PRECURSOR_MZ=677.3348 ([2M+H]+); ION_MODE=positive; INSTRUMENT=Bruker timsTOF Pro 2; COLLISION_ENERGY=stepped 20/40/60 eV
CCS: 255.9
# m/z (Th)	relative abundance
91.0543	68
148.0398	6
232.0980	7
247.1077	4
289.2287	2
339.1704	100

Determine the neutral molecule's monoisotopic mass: 338.1630. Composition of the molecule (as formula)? C20H22N2O3. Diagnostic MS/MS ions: 91.0543 = benzyl/tropylium. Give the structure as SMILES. NC(=O)c1ccc(C(=O)N2CCC(COCc3ccccc3)C2)cc1.
